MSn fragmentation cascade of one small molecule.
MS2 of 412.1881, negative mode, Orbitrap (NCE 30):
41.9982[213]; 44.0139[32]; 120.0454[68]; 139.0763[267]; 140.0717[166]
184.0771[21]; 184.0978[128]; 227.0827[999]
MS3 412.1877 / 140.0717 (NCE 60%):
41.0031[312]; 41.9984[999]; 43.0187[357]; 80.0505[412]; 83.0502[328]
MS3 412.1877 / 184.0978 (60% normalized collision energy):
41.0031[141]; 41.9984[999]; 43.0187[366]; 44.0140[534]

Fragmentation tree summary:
C22H26N3O5-, minus C15H16N2O3 gives C7H10NO2-
C22H26N3O5-, minus C13H12N2O2 gives C9H14NO3-
adduct	[M-H]-
formula	C22H27N3O5
smiles	NC(=O)c1ccccc1Oc1ccc(NC(=O)NC(CCO)C2CCOCC2)cc1
